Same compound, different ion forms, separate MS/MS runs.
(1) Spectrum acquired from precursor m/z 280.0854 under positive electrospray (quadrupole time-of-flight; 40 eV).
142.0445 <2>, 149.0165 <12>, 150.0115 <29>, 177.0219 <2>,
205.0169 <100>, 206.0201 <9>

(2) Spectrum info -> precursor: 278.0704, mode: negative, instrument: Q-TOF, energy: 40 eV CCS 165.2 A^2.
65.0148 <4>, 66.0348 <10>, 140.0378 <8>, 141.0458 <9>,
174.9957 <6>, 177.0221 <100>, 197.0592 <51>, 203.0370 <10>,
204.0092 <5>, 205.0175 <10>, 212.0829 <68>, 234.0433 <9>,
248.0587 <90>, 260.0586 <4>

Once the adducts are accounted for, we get 279.0781 from 280.0854 as [M+H]+, 279.0777 from 278.0704 as [M-H]-.
1. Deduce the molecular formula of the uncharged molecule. C13H14ClN3O2
2. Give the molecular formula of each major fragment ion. from the [M-H]- precursor, 248.0587 C12H11ClN3O-; 212.0829 C12H10N3O-; 205.0175 C10H6ClN2O-; 177.0221 C9H6ClN2-; 66.0348 C4H4N-
3. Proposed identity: 5-(2-chlorophenyl)-N-(2-hydroxyethyl)-N-methyl-1H-pyrazole-3-carboxamide
4. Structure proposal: CN(CCO)C(=O)c1cc(-c2ccccc2Cl)[nH]n1
